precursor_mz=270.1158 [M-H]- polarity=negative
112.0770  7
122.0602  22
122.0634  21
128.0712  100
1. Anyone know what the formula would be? C13H21NO3S
2. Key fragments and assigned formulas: 128.0712 C6H10NO2-, 122.0602 C7H8NO-, 112.0770 C6H10NO-
3. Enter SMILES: CC1(C(=O)O)CCN(C(=O)CC2CCSCC2)C1
4. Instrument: Bruker timsTOF Pro 2
5. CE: 60 eV
6. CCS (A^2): 165.6
